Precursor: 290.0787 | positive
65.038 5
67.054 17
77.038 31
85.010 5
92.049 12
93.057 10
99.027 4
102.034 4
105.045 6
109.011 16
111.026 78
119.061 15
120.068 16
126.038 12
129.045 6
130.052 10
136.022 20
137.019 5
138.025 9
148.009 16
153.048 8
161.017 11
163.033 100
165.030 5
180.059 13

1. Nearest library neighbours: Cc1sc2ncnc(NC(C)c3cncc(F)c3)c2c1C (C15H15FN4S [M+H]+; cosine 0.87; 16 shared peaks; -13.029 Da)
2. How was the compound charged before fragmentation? [M+H]+
3. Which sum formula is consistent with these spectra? C14H15N3S2
4. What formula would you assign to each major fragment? 180.059 C8H10N3S+, 163.033 C8H7N2S+, 148.009 C7H4N2S+, 111.026 C6H7S+, 109.011 C6H5S+
5. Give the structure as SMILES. Cc1sc2ncnc(NC(C)c3cccs3)c2c1C
6. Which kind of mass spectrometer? Bruker timsTOF Pro 2
7. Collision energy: 60 eV
8. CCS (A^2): 165.8
